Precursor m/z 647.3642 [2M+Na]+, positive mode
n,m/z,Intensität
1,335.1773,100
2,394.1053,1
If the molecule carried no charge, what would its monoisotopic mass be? 312.1871
Top-ranked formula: C16H28N2O2S
Instrument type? Bruker timsTOF Pro 2
Collision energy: 40 eV
CCS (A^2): 258.2
